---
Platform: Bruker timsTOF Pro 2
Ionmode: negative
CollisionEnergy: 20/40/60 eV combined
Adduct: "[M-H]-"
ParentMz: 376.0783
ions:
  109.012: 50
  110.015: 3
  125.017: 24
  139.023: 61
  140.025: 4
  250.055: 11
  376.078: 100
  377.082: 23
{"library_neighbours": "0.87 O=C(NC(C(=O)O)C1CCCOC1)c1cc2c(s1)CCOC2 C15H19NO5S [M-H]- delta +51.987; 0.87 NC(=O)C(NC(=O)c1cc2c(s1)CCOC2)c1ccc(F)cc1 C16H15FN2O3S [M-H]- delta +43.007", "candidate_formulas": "C19H20ClNO3S (+0.9 ppm), C14H23ClF3NOS2 (-1.6 ppm), C10H21FN3O7PS (+9.0 ppm), C15H15F4N3O2S (+9.2 ppm); 138 CHNOPSFCl formulas within 10 ppm", "formula": "C19H20ClNO3S", "groups": "amide; benzene ring; thiophene; aryl chloride", "smiles": "C1OCCc2sc(C(=O)NC3(Cc4ccc(Cl)cc4)CCOC3)cc21"}
